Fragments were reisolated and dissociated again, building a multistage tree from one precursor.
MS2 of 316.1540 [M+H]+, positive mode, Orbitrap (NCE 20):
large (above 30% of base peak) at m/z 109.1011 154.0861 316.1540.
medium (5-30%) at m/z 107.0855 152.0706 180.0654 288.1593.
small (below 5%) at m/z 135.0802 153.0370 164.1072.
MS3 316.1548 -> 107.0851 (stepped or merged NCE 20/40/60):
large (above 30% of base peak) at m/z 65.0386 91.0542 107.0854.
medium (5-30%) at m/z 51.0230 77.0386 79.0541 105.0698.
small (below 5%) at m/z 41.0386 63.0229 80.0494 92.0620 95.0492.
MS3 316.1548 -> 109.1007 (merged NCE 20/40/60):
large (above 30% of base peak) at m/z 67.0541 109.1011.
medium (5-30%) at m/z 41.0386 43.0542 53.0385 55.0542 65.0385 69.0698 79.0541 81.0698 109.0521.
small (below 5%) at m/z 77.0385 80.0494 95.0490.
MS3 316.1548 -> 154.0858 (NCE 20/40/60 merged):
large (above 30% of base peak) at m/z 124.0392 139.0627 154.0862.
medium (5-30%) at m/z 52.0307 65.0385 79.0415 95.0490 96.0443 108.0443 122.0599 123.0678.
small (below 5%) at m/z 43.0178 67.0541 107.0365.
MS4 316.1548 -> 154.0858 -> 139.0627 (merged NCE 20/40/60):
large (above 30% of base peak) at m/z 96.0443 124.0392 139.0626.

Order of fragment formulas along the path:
C18H22NO4+ -(C10H11NO4)-> C8H11+
C18H22NO4+ -(C10H9NO4)-> C8H13+
C18H22NO4+ -(C10H10O2)-> C8H12NO2+ -(CH3)-> C7H9NO2+
Which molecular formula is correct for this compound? C18H21NO4. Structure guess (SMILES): COc1ccc(N2C(=O)C3CC(C)=C(C)CC3C2=O)c(OC)c1. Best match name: 2-(2,4-dimethoxyphenyl)-5,6-dimethyl-3a,4,7,7a-tetrahydro-1H-isoindole-1,3(2H)-dione.
